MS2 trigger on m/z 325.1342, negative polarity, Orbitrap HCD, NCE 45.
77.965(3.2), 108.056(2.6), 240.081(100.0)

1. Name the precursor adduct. [M-H]-
2. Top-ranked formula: C14H22N4O3S
3. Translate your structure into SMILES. CC(C)NC(=O)NS(=O)(=O)c1cnccc1N1CCCCC1
4. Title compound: 3-({[(isopropylamino)carbonyl]amino}sulfonyl)-4-(1-piperidinyl)pyridine
